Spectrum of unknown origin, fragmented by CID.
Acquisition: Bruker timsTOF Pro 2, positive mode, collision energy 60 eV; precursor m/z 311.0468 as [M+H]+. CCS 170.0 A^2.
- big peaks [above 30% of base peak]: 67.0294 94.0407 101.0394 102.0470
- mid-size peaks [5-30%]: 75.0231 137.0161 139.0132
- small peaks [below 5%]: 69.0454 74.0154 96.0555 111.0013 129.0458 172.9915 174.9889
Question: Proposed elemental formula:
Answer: C13H12Cl2N4O
Question: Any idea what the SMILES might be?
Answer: c1ccc(Cl)c(CCNC(=O)c2nccnc2N)c1Cl
